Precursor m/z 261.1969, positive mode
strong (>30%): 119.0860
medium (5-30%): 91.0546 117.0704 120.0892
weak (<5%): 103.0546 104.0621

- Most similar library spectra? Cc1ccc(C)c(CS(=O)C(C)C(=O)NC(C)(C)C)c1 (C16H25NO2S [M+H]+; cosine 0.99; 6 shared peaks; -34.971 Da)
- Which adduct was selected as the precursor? [M+H]+
- Formula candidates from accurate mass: C16H24N2O (+2.9 ppm), C15H29ClO (-4.1 ppm), C9H21FN8 (+8.8 ppm); 5 CHNOPSFCl formulas within 10 ppm
- What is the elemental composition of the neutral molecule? C16H24N2O
- Assign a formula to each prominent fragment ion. 119.0860 C9H11+; 117.0704 C9H9+; 91.0546 C7H7+
- Moieties: amide, secondary amine, benzene ring
- Common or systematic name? 2-{[(2,6-dimethylphenyl)methyl]amino}cyclohexane-1-carboxamide
- Any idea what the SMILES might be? C1(C(N)=O)CCCCC1NCc1c(C)cccc1C
- Which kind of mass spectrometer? Bruker timsTOF Pro 2
- Collision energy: 40 eV
- Collision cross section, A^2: 162.1
